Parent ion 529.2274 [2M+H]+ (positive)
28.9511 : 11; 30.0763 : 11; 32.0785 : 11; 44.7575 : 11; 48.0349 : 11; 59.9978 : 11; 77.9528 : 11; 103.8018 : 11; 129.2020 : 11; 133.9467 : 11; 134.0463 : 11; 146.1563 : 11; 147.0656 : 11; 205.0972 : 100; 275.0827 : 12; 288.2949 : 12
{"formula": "C13H16N2O4", "fragments": "205.0972 C11H13N2O2+, 59.9978 C5+", "rdbe": "7", "smiles": "COc1ccc(C(=O)N2CCCC2CC(=O)O)cn1", "instrument": "Bruker timsTOF Pro 2", "collision_energy": "40 eV", "ccs": "211.4"}
